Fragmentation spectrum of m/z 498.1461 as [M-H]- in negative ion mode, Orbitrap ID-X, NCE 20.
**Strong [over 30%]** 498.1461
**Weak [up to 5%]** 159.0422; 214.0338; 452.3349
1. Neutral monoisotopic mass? 499.1553
2. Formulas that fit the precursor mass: C24H21N9O2S (-1.0 ppm), C25H30N3O2PS2 (+3.3 ppm), C15H21F4N9O6 (-3.4 ppm), C23H25F4N3O3S (-3.8 ppm), C16H28ClFN7O6P (+4.5 ppm); 186 CHNOPSFCl formulas within 5 ppm
3. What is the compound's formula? C23H25F4N3O3S
4. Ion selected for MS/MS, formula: C23H24F4N3O3S-
5. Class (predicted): Organic acids and derivatives > Carboxylic acids and derivatives > Amino acids, peptides, and analogues
6. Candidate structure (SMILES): O=C(C(Cc1cccc(C(F)(F)F)c1)NS(=O)(=O)c1cc(F)c2c(c1)CCNC2)N1CCCC1
7. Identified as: PFI-2
